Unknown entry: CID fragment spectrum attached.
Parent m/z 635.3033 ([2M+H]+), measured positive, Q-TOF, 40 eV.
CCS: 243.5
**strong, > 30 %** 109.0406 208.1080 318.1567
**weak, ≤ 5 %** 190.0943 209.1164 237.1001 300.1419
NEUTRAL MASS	317.1488
FRAGMENTS	318.1567 C15H20N5O3+; 208.1080 C10H14N3O2+; 109.0406 C5H5N2O+
FORMULA	C15H19N5O3
RDBE	9
SMILES	CC1OCCN(C(=O)c2cn(C)cn2)C1c1nc(C2CC2)no1
